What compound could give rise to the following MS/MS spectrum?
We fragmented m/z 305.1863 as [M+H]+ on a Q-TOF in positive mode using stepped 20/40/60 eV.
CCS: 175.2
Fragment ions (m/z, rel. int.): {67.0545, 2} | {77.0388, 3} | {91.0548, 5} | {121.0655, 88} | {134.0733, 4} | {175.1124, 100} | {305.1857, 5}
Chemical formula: C17H24N2O3. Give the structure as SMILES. COc1ccc(C2(C(=O)NCCNC(C)=O)CCCC2)cc1.
